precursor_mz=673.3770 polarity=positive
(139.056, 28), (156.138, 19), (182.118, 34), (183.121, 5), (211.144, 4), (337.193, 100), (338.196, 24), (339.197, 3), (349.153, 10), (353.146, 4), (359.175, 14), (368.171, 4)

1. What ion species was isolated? [2M+H]+
2. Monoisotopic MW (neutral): 336.1849
3. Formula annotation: C18H25FN2O3
4. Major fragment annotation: 337.193 C18H26FN2O3+; 182.118 C10H16NO2+; 139.056 C8H8FO+
5. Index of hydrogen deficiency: 7
6. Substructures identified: methoxy; urea; benzene ring; pyrrolidine; aryl fluoride
7. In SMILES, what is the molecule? COc1ccc(CNC(=O)N2CCC(C3CCOCC3)C2)cc1F
8. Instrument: Bruker timsTOF Pro 2
9. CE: 20/40/60 eV combined
10. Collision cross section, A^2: 261.1
